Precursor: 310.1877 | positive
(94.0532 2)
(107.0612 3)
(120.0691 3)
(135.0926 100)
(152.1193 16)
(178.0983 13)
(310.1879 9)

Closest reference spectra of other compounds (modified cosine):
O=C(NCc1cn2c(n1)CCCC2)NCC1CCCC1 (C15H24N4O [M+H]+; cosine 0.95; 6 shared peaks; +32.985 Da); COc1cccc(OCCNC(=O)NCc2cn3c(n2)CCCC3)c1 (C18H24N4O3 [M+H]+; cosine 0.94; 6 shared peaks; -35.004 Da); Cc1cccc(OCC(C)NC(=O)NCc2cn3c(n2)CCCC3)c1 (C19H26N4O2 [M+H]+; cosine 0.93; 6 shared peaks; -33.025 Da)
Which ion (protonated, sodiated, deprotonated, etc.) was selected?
[M+H]+
Neutral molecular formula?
C14H23N5O3
Proposed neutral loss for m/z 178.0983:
C5H12N2O2
Which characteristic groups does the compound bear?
urea; carbamate; imidazole
SMILES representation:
CCOC(=O)NCCNC(=O)NCc1cn2c(n1)CCCC2
Which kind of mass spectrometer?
Bruker timsTOF Pro 2
Collision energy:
20/40/60 eV combined
Collision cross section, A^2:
173.4
